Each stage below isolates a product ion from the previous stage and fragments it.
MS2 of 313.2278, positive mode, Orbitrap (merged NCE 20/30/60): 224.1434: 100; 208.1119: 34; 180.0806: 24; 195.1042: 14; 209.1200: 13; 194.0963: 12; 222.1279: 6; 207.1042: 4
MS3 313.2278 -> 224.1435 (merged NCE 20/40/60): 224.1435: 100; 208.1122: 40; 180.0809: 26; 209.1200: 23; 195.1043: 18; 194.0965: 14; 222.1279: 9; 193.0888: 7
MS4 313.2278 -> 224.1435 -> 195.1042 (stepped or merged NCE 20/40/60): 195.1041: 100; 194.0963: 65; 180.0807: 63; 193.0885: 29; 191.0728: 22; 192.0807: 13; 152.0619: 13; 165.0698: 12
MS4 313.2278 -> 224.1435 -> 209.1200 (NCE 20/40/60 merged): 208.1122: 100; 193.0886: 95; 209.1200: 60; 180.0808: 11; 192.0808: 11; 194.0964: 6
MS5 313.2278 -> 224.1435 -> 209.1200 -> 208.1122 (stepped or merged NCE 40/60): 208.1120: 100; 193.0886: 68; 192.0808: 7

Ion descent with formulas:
C20H29N2O+ -(C4H11NO)-> C16H18N+ -(C2H5)-> C14H13N+
C20H29N2O+ -(C4H11NO)-> C16H18N+ -(CH3)-> C15H15N+ -(H)-> C15H14N+
Precursor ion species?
[M+H]+
Formula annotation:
C20H28N2O
Translate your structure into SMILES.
CCc1cccc(CC)c1C(OCCN(C)C)c1ccncc1
